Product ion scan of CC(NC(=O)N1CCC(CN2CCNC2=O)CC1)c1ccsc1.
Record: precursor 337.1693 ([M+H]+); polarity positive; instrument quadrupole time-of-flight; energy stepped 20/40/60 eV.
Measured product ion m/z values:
#M/Z,I(rel)
210.1242,100.0
99.0557,70.3
227.1508,50.4
111.0268,50.1
98.0969,7.1
167.1181,5.5
77.0386,5.2
87.0553,4.5
184.1442,3.9
153.0107,2.5
113.0219,2.3
70.0292,2.0
